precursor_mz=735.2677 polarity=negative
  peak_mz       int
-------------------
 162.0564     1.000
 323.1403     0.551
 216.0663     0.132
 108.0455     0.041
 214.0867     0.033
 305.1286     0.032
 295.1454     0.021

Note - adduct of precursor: [2M-H]-. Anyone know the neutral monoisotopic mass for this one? 368.1372. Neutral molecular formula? C20H20N2O5. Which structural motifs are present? carboxylic acid; amide; lactam; benzene ring. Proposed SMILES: CC1Oc2ccccc2N(CCC(=O)NC(C(=O)O)c2ccccc2)C1=O. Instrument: Bruker timsTOF Pro 2. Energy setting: 40 eV. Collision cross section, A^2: 257.4.
